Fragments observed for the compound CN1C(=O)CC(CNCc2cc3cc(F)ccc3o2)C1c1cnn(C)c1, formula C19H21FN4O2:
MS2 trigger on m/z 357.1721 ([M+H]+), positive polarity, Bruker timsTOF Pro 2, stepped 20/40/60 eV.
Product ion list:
strong (>30%): 149.0407
medium (5-30%): 101.0394 180.1143
weak (<5%): 121.0770
Ion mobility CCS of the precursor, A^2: 188.7
